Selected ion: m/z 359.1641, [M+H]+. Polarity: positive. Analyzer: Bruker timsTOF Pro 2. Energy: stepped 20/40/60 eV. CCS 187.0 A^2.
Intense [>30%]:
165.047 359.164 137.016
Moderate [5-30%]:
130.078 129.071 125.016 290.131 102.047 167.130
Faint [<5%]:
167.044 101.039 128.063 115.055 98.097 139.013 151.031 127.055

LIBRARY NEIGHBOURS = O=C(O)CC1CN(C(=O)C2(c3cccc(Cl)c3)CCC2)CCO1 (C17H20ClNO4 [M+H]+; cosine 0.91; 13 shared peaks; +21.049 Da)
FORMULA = C19H23ClN4O
FRAGMENTS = 165.047 C10H10Cl+; 137.016 C8H6Cl+; 130.078 C10H10+; 129.071 C10H9+; 125.016 C7H6Cl+
DIAGNOSTIC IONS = 125.016 = chlorobenzyl
RDBE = 10
SMILES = c1cc(C2(C(=O)N3CCCC(Cn4cncn4)C3)CCC2)ccc1Cl
